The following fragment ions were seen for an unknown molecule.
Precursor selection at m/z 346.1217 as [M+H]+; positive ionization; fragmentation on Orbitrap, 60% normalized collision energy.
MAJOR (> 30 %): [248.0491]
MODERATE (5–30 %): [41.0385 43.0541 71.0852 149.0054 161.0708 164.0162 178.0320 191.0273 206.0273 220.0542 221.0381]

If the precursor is [M+H]+, then M = 346.1217 - 1.0073 = 345.1144 Da.
formula_candidates=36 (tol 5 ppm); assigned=C17H19N3O3S; error=-0.8 ppm; rdbe=10
Annotated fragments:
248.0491 C11H10N3O2S+, loss of C6H10O
220.0542 C10H10N3OS+, loss of C7H10O2
191.0273 C9H7N2OS+, loss of C8H13NO2
178.0320 C9H8NOS+, loss of C8H12N2O2
71.0852 C5H11+, loss of C12H9N3O3S
43.0541 C3H7+, loss of C14H13N3O3S
41.0385 C3H5+, loss of C14H15N3O3S
Product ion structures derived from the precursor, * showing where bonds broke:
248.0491 *Nc1nc(-c2ccc3c(c2)NC(=O)CO3)cs1
71.0852 *C(CC)CC
Hence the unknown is CCC(CC)C(=O)Nc1nc(-c2ccc3c(c2)NC(=O)CO3)cs1, corresponding to C17H19N3O3S.
Positional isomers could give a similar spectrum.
